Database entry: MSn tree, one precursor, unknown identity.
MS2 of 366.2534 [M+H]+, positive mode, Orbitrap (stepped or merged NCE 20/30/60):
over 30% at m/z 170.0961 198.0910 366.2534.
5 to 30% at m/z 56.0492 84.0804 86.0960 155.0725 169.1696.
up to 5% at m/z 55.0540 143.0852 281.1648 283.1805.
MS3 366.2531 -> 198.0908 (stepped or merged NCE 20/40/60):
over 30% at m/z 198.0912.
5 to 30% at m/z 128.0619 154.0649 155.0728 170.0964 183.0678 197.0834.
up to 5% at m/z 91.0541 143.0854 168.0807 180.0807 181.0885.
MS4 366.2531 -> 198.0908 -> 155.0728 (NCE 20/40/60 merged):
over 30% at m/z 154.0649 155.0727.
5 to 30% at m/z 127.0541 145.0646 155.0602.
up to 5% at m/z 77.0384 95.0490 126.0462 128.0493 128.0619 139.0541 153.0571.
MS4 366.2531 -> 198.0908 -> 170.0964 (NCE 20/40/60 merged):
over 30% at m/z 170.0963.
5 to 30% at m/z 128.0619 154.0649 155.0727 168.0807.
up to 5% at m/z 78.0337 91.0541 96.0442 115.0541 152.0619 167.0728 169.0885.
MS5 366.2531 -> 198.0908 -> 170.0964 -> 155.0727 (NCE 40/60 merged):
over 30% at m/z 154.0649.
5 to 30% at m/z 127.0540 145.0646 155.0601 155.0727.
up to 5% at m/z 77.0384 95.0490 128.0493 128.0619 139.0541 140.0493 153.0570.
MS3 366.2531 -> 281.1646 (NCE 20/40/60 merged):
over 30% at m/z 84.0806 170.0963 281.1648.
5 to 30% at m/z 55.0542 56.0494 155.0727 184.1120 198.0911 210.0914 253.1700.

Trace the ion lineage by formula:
C23H32N3O+ -(C10H20N2)-> C13H12NO+ -(C2H3O)-> C11H9N+
C23H32N3O+ -(C10H20N2)-> C13H12NO+ -(CO)-> C12H12N+ -(CH3)-> C11H9N+
C23H32N3O+ -(C5H11N)-> C18H21N2O+
Q: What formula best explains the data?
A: C23H31N3O
Q: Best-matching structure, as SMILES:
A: Cc1ccc(-n2cccc2CC(=O)N2CCC(N3CCCCC3)CC2)cc1
Q: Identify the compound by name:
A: 1-{[1,4'-BIPIPERIDIN]-1'-YL}-2-[1-(4-METHYLPHENYL)-1H-PYRROL-2-YL]ETHAN-1-ONE
